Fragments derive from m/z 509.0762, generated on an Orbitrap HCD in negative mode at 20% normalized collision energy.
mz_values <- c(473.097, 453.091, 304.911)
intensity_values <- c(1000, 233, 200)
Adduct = [M+Cl]-
Formula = C22H24BrFN4O2
Fragments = 473.097 C22H23BrFN4O2-, 453.091 C22H22BrN4O2-
Neutral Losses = ClH (hydrogen chloride) to 473.097
Class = Diazanaphthalenes / Benzodiazines
Smiles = COc1cc2c(Nc3ccc(Br)cc3F)ncnc2cc1OCC1CCN(C)CC1
Name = Vandetanib
